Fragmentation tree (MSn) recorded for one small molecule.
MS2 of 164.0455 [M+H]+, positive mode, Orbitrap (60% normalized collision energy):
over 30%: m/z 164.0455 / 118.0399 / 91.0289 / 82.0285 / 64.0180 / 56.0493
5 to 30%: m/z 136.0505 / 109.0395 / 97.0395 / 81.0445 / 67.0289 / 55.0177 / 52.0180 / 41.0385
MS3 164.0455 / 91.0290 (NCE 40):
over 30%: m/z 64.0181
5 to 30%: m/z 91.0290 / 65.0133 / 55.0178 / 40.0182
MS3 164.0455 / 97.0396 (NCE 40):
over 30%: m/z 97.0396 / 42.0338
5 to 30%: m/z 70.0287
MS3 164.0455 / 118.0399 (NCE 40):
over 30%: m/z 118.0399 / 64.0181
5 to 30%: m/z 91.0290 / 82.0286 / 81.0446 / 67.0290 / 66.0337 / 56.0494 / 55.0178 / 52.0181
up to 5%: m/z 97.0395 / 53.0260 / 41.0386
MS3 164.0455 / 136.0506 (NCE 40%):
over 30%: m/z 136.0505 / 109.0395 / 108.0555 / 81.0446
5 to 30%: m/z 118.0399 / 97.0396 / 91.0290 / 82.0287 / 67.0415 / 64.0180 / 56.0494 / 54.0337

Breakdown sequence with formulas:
C7H6N3O2+, minus CH2O2 gives C6H4N3+
C7H6N3O2+, minus CO gives C6H6N3O+
Assigned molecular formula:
C7H5N3O2
Propose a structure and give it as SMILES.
n1c(C(=O)O)cn2cccnc12
Annotated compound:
Imidazo[1,2-a]pyrimidine-2-carboxylic acid
